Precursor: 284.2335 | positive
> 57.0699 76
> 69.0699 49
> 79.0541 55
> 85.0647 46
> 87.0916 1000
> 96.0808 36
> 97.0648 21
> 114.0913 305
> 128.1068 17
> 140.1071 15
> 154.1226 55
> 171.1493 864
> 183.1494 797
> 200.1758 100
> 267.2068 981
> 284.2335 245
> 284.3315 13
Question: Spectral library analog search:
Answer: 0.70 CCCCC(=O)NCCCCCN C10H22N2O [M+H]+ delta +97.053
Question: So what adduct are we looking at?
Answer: [M+H]+
Question: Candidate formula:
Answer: C15H29N3O2
Question: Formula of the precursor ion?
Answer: C15H30N3O2+
Question: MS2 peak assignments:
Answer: 267.2068 C15H27N2O2+; 183.1494 C10H19N2O+; 171.1493 C9H19N2O+; 114.0913 C6H12NO+; 87.0916 C4H11N2+
Question: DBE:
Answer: 3
Question: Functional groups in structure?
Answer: amide; primary amine; piperazine
Question: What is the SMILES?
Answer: CC(C)CC(=O)N1CCN(C(=O)CCCCCN)CC1
Question: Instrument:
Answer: Orbitrap ID-X
Question: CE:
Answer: 30% (normalized)
